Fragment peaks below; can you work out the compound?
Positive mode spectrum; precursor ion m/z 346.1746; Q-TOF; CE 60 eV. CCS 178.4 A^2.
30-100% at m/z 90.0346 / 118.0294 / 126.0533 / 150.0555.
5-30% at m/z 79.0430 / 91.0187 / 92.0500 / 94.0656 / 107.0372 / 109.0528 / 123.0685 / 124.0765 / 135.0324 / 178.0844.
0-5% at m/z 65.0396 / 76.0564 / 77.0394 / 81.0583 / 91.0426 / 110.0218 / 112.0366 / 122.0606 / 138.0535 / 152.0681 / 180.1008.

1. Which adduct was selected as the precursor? [M+H]+
2. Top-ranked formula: C16H22F3N3O2
3. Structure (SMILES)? COc1ccc(CC(=O)NCC2CCCN(CC(F)(F)F)C2)nc1
